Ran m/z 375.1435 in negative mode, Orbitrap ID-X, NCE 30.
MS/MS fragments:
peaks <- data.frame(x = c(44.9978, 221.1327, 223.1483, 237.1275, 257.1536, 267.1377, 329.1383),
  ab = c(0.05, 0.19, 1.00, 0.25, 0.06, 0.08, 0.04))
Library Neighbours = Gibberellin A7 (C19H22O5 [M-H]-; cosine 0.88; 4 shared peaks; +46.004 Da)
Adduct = [M+HCOO]-
Candidate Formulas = C10H21F3N6OS (+1.0 ppm), C13H27ClO7 (+2.3 ppm), C12H27O8P (+2.9 ppm), C19H22O5 (-4.3 ppm); 26 CHNOPSFCl formulas within 5 ppm
Formula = C19H22O5
Fragments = 267.1377 C18H19O2-, 257.1536 C17H21O2-, 237.1275 C17H17O-, 223.1483 C17H19-, 221.1327 C17H17-
Np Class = Terpenoids / Diterpenoids / Gibberellins
Smiles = C=C1CC23CC1CCC2C1=CC2OC(=O)C(C)(C2O)C1C3C(=O)O
Name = 13-Deoxy-Isogibberellic acid
